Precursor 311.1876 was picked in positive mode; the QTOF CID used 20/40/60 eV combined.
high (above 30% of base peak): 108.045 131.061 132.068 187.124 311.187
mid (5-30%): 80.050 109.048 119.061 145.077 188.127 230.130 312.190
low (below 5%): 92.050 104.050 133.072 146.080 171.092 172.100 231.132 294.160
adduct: [M+H]+
neutral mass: 310.1794
precursor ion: C18H23N4O+
fragments: 187.124 C12H15N2+; 145.077 C9H9N2+; 132.068 C8H8N2+; 131.061 C8H7N2+; 108.045 C6H6NO+
formula: C18H22N4O
rdbe: 10
groups: amide; benzene ring; imidazole
smiles: CC(C)CC(NC(=O)c1cccn1C)c1nc2ccccc2[nH]1
